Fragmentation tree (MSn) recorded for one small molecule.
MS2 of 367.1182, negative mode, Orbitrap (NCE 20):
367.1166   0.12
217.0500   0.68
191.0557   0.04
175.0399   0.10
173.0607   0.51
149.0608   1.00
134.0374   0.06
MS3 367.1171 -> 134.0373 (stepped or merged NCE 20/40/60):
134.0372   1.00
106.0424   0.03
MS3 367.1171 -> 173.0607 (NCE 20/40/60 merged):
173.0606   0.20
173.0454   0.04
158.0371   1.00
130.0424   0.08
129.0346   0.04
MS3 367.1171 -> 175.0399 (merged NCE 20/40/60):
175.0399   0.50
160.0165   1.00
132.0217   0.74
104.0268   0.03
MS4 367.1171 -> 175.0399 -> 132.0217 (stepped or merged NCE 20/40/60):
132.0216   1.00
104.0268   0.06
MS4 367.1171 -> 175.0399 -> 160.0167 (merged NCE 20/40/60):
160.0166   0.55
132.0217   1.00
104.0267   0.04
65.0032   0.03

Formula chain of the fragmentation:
C21H19O6- -(C13H13O4)-> C8H6O2-
C21H19O6- -(C10H10O4)-> C11H9O2-
C21H19O6- -(C11H12O3)-> C10H7O3- -(C2H3O)-> C8H4O2-
C21H19O6- -(C11H12O3)-> C10H7O3- -(CH3)-> C9H4O3-
Question: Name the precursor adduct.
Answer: [M-H]-
Question: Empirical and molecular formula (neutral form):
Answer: C21H20O6
Question: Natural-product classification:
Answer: Shikimates and Phenylpropanoids; Diarylheptanoids
Question: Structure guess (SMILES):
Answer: COc1cc(C=CC(=O)C=C(O)C=Cc2ccc(O)c(OC)c2)ccc1O
Question: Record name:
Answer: (1E,4Z,6E)-5-hydroxy-1,7-bis(4-hydroxy-3-methoxyphenyl)hepta-1,4,6-trien-3-one
